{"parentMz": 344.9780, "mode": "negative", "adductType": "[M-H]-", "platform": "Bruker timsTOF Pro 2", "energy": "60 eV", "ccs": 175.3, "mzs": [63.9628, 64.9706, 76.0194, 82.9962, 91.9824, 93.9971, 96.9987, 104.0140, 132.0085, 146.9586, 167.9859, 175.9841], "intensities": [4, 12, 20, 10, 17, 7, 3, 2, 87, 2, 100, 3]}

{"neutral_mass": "345.9849", "formula": "C12H11ClN2O4S2", "groups": "amide; phenol; sulfonamide; benzene ring; thiophene; aryl chloride", "smiles": "c1(NC(=O)c2cc(S(=O)(=O)NC)cs2)ccc(Cl)cc1O"}
